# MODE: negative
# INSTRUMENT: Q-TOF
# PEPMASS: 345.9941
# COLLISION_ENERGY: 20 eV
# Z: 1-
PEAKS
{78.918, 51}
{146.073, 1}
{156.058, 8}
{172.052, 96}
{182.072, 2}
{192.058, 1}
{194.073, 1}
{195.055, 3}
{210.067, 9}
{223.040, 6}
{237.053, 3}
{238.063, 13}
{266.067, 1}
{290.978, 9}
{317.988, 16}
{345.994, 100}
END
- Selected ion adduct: [M-H]-
- Neutral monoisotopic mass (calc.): 347.0018
- Formula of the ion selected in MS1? C13H9BrN5O2-
- Label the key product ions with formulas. 78.918 Br-
- Label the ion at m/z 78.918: Br-
- Identify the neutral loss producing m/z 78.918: C13H9N5O2
- Diagnostic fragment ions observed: 78.918 = bromide
- Give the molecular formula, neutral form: C13H10BrN5O2
- From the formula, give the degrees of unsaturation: 11
- Which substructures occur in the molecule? amide, benzene ring, furan, aryl bromide
- Putative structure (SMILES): Cc1ccc(-n2cnnn2)cc1NC(=O)c1ccc(Br)o1
